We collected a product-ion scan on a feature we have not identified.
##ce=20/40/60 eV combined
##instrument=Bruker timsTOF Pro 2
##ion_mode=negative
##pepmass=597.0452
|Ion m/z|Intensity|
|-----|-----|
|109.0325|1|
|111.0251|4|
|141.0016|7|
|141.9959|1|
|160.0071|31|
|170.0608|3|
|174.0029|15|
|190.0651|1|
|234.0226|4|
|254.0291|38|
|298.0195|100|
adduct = [2M-H]-
formula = C12H10FNO5S
smiles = O=C(O)c1ccc(F)c(S(=O)(=O)NCc2ccco2)c1
